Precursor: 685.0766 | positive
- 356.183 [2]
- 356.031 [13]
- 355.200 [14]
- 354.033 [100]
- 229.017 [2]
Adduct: [2M+Na]+
Neutral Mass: 331.0434
Formula: C17H14ClNO2S
Instrument: Bruker timsTOF Pro 2
Collision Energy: 20 eV
Ccs: 253.6
